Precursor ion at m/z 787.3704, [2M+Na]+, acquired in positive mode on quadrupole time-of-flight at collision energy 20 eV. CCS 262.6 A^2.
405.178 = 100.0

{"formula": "C22H26N2O4", "fragments": "405.178 C22H26N2NaO4+"}
